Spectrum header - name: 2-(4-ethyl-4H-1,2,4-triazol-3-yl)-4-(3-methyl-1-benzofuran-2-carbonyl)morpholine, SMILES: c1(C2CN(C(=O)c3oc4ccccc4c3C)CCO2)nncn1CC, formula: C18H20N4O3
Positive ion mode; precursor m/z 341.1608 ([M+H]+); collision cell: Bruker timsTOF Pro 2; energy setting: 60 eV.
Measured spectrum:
m/z | 70.0401 | 77.0386 | 84.0556 | 98.0715 | 102.0465 | 103.0546 | 112.0510 | 115.0543 | 131.0496 | 158.0605 | 159.0446 | 181.0721
Height | 2 | 25 | 2 | 2 | 4 | 74 | 3 | 10 | 12 | 4 | 100 | 4
label | C2H4N3+ | C6H5+ | C3H6N3+ | C4H8N3+ | C8H6+ | C8H7+ | C4H6N3O+ | C9H7+ | C9H7O+ | C10H8NO+ | C10H7O2+ | C7H9N4O2+
Collision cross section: 179.3
